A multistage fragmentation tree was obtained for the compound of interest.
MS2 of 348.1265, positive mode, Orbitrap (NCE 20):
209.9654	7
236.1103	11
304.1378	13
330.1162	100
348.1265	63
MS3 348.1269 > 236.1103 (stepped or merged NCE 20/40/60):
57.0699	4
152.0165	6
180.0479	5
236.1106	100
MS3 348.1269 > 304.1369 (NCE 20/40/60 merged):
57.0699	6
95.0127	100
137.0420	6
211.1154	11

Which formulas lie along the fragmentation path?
C18H22NO4S+ -(C5H4O3)-> C13H18NOS+
C18H22NO4S+ -(CO2)-> C17H22NO2S+
{"adduct": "[M+H]+", "formula": "C18H21NO4S", "smiles": "CC(C)(C)C1CCc2c(sc(NC(=O)c3ccco3)c2C(=O)O)C1", "name": "CaCCinh-A01"}
